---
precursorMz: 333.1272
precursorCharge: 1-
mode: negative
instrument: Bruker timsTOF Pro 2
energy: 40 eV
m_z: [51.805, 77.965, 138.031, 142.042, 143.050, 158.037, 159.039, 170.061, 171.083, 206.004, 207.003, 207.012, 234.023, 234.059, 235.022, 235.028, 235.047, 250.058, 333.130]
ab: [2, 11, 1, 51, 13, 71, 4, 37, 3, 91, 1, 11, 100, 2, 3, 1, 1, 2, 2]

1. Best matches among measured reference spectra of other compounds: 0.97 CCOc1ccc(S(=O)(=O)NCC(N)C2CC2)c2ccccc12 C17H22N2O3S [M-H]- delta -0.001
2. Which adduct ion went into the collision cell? [M-H]-
3. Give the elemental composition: C17H22N2O3S
4. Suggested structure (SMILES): CCOc1ccc(S(=O)(=O)NCC2CCCN2)c2ccccc12
